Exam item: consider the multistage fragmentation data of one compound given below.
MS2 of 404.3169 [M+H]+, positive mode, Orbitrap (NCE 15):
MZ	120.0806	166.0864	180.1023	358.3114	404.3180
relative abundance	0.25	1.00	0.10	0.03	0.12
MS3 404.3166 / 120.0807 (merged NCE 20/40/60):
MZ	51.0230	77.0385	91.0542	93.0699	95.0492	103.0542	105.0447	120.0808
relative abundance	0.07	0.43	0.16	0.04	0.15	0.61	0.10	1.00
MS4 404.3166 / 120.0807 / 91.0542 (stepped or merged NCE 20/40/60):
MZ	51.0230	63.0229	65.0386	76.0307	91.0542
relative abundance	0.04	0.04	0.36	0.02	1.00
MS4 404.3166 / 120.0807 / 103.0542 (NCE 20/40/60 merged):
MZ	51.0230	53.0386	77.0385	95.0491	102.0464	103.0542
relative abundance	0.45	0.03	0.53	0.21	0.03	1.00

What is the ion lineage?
C25H42NO3+, minus C17H32O3 gives C8H10N+, minus CH3N gives C7H7+
C25H42NO3+, minus C17H32O3 gives C8H10N+, minus H3N gives C8H7+
Formula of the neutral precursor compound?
C25H41NO3
Identify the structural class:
Carboxylic acids and derivatives / Amino acids, peptides, and analogues
Please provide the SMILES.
C(CCCCCCC(C)C)CCCCCC(=O)NC(Cc1ccccc1)C(=O)O
